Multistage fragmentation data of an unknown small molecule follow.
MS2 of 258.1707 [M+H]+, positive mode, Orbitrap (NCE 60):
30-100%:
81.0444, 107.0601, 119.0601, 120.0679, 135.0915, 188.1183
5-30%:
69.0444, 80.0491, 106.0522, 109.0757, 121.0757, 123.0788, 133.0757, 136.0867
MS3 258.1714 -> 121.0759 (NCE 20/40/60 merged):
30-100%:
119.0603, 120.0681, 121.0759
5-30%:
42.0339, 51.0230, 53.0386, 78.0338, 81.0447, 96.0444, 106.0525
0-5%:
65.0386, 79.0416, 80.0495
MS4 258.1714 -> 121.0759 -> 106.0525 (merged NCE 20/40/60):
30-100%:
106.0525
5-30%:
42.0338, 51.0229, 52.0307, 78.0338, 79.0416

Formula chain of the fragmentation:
C14H20N5+ -(C7H11N3)-> C7H9N2+ -(CH3)-> C6H6N2+
Candidate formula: C14H19N5. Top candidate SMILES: n1c(C)cnc(C)c1N1CCC(c2ncc[nH]2)CC1.
